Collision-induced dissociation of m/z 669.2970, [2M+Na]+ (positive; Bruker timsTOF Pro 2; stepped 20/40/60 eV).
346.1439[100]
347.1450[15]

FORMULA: C17H22FNO4
